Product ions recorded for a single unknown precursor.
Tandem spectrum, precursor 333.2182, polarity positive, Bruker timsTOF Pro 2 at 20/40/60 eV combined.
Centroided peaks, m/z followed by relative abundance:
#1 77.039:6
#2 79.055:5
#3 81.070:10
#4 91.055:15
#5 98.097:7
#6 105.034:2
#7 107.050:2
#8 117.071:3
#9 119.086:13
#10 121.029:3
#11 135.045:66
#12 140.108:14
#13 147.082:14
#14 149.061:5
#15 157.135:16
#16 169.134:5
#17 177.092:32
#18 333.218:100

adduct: [M+H]+
formula: C19H28N2O3
groups: amide; secondary amine; benzene ring
smiles: CC(=O)NC1CCC(NCC(C)(C)c2ccc3c(c2)OCO3)CC1
